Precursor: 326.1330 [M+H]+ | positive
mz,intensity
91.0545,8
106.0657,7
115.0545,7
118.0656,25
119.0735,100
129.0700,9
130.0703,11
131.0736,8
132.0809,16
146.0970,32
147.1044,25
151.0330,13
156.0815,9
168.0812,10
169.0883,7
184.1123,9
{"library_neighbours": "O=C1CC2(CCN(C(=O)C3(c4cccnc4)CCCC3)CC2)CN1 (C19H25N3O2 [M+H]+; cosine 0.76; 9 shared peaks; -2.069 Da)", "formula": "C18H19N3OS", "precursor_ion": "C18H20N3OS+", "fragments": "147.1044 C10H13N+, 146.0970 C10H12N+, 132.0809 C9H10N+, 119.0735 C8H9N+, 118.0656 C8H8N+", "groups": "aniline nitrogen; benzene ring; thiazole; pyrimidine", "smiles": "c1c(CNc2cccc3c2CCCC3)nc2scc(C)n2c1=O", "instrument": "Bruker timsTOF Pro 2", "collision_energy": "60 eV", "ccs": "180.6"}
